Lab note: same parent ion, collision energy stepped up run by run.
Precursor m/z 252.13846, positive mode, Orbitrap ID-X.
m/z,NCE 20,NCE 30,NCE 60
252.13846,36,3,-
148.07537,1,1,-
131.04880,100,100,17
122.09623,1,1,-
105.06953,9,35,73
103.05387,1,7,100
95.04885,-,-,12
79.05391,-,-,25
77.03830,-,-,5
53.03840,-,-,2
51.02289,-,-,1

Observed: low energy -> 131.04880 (C9H7O+) base peak; high energy -> 103.05387 (C8H7+) base peak.
Adduct: [M+H]+
Fragments: 131.04880 C9H7O+; 105.06953 C8H9+; 103.05387 C8H7+; 79.05391 C6H7+
Formula: C17H17NO
Class: Cinnamic acids and derivatives / Cinnamic acid amides
Smiles: O=C(C=Cc1ccccc1)NCCc1ccccc1
Name: N-Phenethylcinnamamide
